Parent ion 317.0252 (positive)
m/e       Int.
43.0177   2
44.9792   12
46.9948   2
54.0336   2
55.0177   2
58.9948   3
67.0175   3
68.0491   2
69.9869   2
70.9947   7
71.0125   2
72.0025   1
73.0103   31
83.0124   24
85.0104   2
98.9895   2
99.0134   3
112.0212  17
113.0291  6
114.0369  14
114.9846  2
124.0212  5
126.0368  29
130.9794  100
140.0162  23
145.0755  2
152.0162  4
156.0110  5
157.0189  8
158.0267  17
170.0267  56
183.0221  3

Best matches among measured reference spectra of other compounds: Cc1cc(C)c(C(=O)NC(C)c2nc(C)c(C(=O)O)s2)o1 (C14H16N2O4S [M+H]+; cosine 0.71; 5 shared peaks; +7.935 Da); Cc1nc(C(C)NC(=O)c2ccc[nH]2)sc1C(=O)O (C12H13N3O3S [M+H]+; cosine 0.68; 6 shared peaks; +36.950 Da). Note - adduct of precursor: [M+H]+. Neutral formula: C11H12N2O5S2. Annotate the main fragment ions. 170.0267 C7H8NO2S+, 130.9794 C4H3O3S+, 126.0368 C6H8NS+. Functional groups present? carboxylic acid; sulfonamide; furan; thiazole. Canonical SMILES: S(=O)(=O)(NCCc1nc(C)c(C(=O)O)s1)c1ccoc1. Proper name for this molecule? 2-[2-(furan-3-sulfonamido)ethyl]-4-methyl-1,3-thiazole-5-carboxylic acid. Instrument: Orbitrap ID-X. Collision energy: 60% (normalized).
